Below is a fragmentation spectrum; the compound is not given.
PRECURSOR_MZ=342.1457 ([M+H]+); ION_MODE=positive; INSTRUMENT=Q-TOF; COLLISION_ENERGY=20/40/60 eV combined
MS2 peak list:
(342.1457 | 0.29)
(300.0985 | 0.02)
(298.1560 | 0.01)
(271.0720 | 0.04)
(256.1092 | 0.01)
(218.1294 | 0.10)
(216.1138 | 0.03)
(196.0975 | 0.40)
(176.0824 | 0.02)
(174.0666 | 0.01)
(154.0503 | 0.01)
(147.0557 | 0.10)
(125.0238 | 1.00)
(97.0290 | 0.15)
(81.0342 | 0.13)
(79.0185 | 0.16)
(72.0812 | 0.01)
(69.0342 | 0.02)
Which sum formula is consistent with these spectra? C18H19N3O4
Structure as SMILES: CC(C)N(Cc1nc2ccccc2c(=O)[nH]1)Cc1ccc(C(=O)O)o1
